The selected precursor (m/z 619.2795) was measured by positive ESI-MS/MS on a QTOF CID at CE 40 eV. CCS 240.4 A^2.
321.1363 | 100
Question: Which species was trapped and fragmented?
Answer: [2M+Na]+
Question: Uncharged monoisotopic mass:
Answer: 298.1463
Question: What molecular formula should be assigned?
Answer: C13H22N4O2S
Question: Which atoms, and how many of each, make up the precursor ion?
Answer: C26H44N8NaO4S2+
